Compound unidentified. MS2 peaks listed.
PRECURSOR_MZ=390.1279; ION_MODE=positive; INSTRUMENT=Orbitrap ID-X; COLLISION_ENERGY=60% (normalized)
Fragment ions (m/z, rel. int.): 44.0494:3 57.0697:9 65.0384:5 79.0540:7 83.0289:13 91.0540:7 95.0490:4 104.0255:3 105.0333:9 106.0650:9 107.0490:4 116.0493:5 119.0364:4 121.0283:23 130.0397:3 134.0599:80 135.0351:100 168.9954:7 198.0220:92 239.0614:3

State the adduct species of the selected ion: [M+H]+. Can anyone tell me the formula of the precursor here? C19H21FN3O3S+. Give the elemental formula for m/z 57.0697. C4H9+. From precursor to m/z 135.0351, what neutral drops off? C12H17NO3S. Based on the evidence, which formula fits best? C19H20FN3O3S. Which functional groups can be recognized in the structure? sulfonamide; benzene ring; aryl fluoride. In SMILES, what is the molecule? CCCCN(C)S(=O)(=O)c1ccccc1-c1nc(-c2ccc(F)cc2)no1. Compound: N-BUTYL-2-[3-(4-FLUOROPHENYL)-1,2,4-OXADIAZOL-5-YL]-N-METHYLBENZENE-1-SULFONAMIDE.
